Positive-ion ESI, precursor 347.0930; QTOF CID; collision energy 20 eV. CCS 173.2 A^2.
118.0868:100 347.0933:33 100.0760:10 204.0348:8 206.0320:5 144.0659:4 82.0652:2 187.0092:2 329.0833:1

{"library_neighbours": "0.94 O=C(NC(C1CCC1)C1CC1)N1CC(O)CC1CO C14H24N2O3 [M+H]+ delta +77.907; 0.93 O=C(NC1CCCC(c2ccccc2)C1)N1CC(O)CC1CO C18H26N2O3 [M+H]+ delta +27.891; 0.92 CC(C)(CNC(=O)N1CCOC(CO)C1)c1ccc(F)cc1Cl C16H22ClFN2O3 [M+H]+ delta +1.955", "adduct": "[M+H]+", "formula": "C15H20Cl2N2O3", "fragments": "204.0348 C9H12Cl2N+, 118.0868 C5H12NO2+, 100.0760 C5H10NO+", "groups": "alcohol, urea, benzene ring, pyrrolidine, aryl chloride", "smiles": "CC(CNC(=O)N1CC(O)CC1CO)c1c(Cl)cccc1Cl"}
